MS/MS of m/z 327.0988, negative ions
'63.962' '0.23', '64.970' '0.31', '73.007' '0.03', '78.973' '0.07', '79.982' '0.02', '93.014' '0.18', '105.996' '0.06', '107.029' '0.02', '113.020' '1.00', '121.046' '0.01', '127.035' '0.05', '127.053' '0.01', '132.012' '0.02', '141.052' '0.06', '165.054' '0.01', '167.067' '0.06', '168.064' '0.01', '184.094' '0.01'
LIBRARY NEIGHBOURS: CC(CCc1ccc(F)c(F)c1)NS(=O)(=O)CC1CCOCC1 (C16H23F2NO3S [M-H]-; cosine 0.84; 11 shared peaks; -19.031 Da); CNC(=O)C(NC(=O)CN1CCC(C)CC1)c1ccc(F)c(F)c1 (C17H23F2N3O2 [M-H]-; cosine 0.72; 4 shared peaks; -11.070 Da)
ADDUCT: [M-H]-
CANDIDATE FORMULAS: C15H18F2N2O2S (+1.1 ppm), C12H19F3N2O3S (-2.4 ppm), C20H21ClS (+2.5 ppm), C17H25ClS2 (-7.8 ppm); 71 CHNOPSFCl formulas within 10 ppm
FORMULA: C15H18F2N2O2S
SMILES: C1CC1(C#N)CS(=O)(=O)NC(C)CCc1ccc(F)c(F)c1
INSTRUMENT: Bruker timsTOF Pro 2
COLLISION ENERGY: 60 eV
CCS: 173.8
